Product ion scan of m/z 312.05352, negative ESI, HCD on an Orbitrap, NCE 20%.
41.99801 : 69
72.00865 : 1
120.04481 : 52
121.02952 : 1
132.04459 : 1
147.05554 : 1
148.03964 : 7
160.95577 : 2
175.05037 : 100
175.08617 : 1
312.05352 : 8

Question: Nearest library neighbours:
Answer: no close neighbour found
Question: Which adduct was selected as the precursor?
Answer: [M-H]-
Question: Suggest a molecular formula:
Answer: C16H12ClN3O2
Question: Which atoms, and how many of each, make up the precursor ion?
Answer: C16H11ClN3O2-
Question: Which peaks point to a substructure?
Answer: 41.99801 = cyanate
Question: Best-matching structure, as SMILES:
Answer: c1cc(-c2noc(CNC(=O)c3ccccc3)n2)ccc1Cl
